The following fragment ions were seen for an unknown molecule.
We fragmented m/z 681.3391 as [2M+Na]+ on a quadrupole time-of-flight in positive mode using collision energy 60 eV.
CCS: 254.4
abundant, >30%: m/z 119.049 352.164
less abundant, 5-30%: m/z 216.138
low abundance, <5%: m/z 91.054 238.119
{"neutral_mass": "329.1739", "precursor_ion": "C36H46N6NaO6+", "fragments": "352.164 C18H23N3NaO3+, 216.138 C14H18NO+, 119.049 C8H7O+, 91.054 C7H7+", "formula": "C18H23N3O3", "rdbe": "9", "groups": "amide; methoxy; benzene ring", "smiles": "COCc1nc(C2CCCCCN2C(=O)c2cccc(C)c2)no1"}
